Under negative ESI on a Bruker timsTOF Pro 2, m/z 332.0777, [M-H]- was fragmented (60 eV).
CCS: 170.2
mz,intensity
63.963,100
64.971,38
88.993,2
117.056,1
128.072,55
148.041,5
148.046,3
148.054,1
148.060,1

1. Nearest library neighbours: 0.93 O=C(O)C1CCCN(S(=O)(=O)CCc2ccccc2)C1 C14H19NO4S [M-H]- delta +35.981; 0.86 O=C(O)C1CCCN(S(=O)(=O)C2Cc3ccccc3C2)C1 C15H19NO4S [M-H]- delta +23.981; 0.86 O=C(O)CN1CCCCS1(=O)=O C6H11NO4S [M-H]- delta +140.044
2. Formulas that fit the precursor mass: C14H17F2NO4S (+1.0 ppm), C10H16FN7OS2 (+2.4 ppm), C14H21Cl2N3S (+5.0 ppm); 73 CHNOPSFCl formulas within 10 ppm
3. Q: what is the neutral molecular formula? C14H17F2NO4S
4. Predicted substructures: carboxylic acid; sulfonamide; benzene ring; piperidine; aryl fluoride
5. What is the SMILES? C1CC(C(=O)O)CN(S(=O)(=O)CCc2c(F)cccc2F)C1
